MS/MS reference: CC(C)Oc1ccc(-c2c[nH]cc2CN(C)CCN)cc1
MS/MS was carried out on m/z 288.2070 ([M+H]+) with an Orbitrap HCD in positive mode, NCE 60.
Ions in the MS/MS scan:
strong (>30%): 58.065 145.065 172.076
medium (5-30%): 75.091 117.070 155.060
weak (<5%): 44.049 57.070 70.065 144.081 171.068
